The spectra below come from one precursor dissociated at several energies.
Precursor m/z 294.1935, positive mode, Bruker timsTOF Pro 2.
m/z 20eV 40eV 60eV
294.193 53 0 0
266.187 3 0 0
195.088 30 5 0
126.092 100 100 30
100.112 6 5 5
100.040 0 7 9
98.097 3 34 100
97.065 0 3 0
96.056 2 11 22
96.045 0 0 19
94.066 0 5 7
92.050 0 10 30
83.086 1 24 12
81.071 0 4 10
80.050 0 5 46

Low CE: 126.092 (C7H12NO+) most intense. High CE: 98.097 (C6H12N+) most intense.
So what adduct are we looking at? [M+H]+
Note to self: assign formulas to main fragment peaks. 195.088 C8H11N4O2+, 126.092 C7H12NO+, 98.097 C6H12N+, 96.056 C4H6N3+, 96.045 C5H6NO+, 92.050 C6H6N+, 83.086 C6H11+, 81.071 C6H9+
What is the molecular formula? C14H23N5O2
Assigned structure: COC1CN(C(=O)N2CCCCC2C)CC1c1c[nH]nn1
